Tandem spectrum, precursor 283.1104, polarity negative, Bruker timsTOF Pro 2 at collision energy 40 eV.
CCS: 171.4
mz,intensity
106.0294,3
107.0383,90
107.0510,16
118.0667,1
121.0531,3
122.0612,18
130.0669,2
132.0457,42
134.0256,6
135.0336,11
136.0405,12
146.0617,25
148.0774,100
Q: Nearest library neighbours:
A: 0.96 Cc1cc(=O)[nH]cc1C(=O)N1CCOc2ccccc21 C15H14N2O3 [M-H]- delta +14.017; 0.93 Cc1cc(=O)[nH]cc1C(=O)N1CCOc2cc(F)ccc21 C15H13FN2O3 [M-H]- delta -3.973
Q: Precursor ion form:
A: [M-H]-
Q: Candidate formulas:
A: C8H21ClN6OS (-3.3 ppm), C16H16N2O3 (+5.6 ppm), C12H20F3O2P (+8.4 ppm), C10H17N6O2P (+9.2 ppm); 30 CHNOPSFCl formulas within 10 ppm
Q: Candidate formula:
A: C16H16N2O3
Q: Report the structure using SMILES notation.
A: Cc1ccc2c(c1)OCCN2C(=O)c1c[nH]c(=O)cc1C
Q: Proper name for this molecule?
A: 4-methyl-5-(7-methyl-3,4-dihydro-2H-1,4-benzoxazine-4-carbonyl)-1,2-dihydropyridin-2-one
